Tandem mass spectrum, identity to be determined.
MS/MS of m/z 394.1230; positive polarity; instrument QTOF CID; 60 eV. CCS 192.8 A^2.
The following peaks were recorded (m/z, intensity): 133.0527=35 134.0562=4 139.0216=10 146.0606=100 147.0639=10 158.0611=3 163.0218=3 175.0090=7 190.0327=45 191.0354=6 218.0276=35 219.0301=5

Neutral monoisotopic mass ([M+H]+): 394.1230 - 1.0073 = 393.1157 Da
Elemental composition C21H19N3O3S (+2.6 ppm, RDBE 14), picked from 147 formulas within 10 ppm.
Fragment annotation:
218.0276 C11H8NO2S+, loss of C10H12N2O
190.0327 C10H8NOS+, loss of C11H12N2O2
175.0090 C9H5NOS+, loss of C12H15N2O2
146.0606 C9H8NO+, loss of C12H12N2O2S
133.0527 C8H7NO+, loss of C13H13N2O2S
These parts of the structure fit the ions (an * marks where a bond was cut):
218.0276 *C(=O)c1csc(-c2ccc(OC)cc2)n1
190.0327 *c1csc(-c2ccc(OC)cc2)n1
175.0090 *Oc1ccc(-c2nc(*)cs2)cc1
146.0606 *c1ccccc1CC(*)C(N)=O
Candidate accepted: COc1ccc(-c2nc(C(=O)N3Cc4ccccc4CC3C(N)=O)cs2)cc1, C21H19N3O3S.
